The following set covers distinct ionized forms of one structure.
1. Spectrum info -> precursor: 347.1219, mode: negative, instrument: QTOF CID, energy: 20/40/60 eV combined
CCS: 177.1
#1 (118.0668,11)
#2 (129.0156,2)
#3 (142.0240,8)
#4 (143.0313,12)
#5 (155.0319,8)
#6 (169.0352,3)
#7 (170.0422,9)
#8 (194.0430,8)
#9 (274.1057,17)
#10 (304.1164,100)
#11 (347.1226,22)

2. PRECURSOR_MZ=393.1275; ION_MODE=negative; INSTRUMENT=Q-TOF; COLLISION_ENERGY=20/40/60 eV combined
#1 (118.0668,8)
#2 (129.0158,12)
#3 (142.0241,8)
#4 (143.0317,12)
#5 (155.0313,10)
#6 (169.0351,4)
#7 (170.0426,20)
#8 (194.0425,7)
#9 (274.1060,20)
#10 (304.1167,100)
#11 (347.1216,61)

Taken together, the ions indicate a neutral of 348.1292 from 347.1219 as [M-H]-, 348.1293 from 393.1275 as [M+HCOO]-.
Formula: C18H18F2N2O3
Fragments: from the [M-H]- precursor, 304.1164 C17H16F2NO2-, 170.0422 C8H6F2NO-, 155.0319 C8H5F2O-, 143.0313 C7H5F2O-, 142.0240 C7H4F2O-
Smiles: O=C(NC(CO)Cc1ccccc1)NC1COc2cc(F)cc(F)c21
